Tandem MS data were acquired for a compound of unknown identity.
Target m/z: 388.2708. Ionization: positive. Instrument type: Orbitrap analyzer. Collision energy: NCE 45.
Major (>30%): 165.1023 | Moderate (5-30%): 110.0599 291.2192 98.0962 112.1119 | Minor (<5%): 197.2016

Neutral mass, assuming [M+H]+: 388.2708 - 1.0073 = 387.2635 Da.
Candidates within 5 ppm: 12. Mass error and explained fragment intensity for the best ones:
C21H33N5O2 +0.3 ppm, 100%
C18H34FN5O3 -2.7 ppm, 100%
C19H38N3O3P -4.0 ppm, 100%
Rather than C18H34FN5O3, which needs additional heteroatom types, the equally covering C21H33N5O2 is selected (+0.3 ppm, RDBE 8).
My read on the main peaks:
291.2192 C16H27N4O+, loss of C5H7NO
165.1023 C9H13N2O+, loss of C12H21N3O
112.1119 C7H14N+, loss of C14H20N4O2
110.0599 C6H8NO+, loss of C15H26N4O
98.0962 C6H12N+, loss of C15H22N4O2
Verdict: Cc1nc(CN2CCC(CNC(=O)c3cn(C)nc3C(C)(C)C)CC2)oc1C (formula C21H33N5O2).
